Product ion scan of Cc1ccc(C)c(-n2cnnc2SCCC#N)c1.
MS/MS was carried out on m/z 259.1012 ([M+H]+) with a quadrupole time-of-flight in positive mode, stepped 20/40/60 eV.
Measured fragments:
mz,intensity,formula
77.039,13,C6H5+
79.054,10,
91.054,14,C7H7+
103.055,6,C8H7+
105.070,18,C8H9+
106.078,7,C8H10+
117.057,4,
120.081,2,
130.065,4,
131.060,3,
131.074,3,
132.069,2,
132.081,5,
133.077,5,
137.043,4,
145.075,2,
147.092,4,
206.075,100,C10H12N3S+
208.072,5,
259.102,11,C13H15N4S+
